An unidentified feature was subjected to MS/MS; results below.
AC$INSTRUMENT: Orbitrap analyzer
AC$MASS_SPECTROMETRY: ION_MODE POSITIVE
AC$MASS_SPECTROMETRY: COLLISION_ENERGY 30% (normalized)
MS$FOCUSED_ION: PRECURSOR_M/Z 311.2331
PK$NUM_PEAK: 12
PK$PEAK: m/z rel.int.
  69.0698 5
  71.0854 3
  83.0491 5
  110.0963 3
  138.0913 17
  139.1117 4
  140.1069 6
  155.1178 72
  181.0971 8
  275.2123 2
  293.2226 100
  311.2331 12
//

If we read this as [M+H]+, the neutral should be 311.2331 - 1.0073 = 310.2258 Da.
Even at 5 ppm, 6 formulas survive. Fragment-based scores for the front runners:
C17H30N2O3 +0.6 ppm, 99%
C15H32F2N2S +1.3 ppm, 3%
C10H30N8OS -1.6 ppm, 48%
C12H31ClN6O +3.3 ppm, 5%
Formula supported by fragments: C17H30N2O3, +0.6 ppm, RDBE 4.
Assigned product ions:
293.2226 C17H29N2O2+, loss of water (H2O)
181.0971 C9H13N2O2+, loss of C8H18O
155.1178 C8H15N2O+, loss of C9H16O2
140.1069 C8H14NO+, loss of C9H17NO2
138.0913 C8H12NO+, loss of C9H19NO2
83.0491 C5H7O+, loss of C12H24N2O2
69.0698 C5H9+, loss of C12H22N2O3
Spectrum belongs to N'-(5,5-dimethyl-3-oxocyclohex-1-en-1-yl)-4-hydroxynonanehydrazide (C17H30N2O3); structure given as C(=O)(CCC(O)CCCCC)NNC1=CC(=O)CC(C)(C)C1.
